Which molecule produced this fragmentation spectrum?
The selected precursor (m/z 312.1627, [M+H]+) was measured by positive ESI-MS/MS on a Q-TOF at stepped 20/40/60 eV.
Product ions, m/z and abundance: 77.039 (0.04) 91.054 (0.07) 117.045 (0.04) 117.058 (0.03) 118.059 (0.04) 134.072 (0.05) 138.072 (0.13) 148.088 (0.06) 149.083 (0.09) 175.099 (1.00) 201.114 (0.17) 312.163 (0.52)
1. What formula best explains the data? C17H18FN5
2. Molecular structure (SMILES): c1(C)nnc(N2CCN(c3ccccc3F)CC2)c(C#N)c1C
